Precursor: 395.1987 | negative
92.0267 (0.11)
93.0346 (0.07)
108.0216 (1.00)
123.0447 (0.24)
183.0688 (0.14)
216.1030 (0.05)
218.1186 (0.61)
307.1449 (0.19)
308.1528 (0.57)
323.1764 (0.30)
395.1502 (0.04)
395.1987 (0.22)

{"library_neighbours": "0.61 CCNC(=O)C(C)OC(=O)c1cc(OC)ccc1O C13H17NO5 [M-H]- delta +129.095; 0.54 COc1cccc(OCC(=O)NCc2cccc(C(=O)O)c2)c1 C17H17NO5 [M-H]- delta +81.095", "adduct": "[M-H]-", "neutral_mass": "396.2049", "formula": "C23H28N2O4", "smiles": "COc1ccccc1OC(C)C(=O)Nc1cccc(C(=O)N2CCC(C)CC2)c1", "instrument": "Orbitrap ID-X, MSn scans merged into one pseudo-MS2", "collision_energy": "NCE 20/30/40/60 merged"}
